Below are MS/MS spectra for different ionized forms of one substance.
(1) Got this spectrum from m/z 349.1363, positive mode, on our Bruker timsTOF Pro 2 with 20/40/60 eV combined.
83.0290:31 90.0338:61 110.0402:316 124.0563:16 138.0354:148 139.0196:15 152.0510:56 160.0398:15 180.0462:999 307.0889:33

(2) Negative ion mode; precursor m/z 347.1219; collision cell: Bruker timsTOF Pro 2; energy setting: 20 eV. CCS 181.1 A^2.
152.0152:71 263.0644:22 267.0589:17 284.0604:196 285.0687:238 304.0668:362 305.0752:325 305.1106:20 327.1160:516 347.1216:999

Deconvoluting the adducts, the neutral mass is 348.1290 from 349.1363 as [M+H]+; 348.1292 from 347.1219 as [M-H]-.
formula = C18H18F2N2O3
fragments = from the [M+H]+ precursor, 307.0889 C15H13F2N2O3+; 152.0510 C8H7FNO+; 138.0354 C7H5FNO+; 110.0402 C6H5FN+; 90.0338 C6H4N+
smiles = c1c(F)ccc(OC(C)C)c1NC(=O)c1ccc(F)c(NC(C)=O)c1
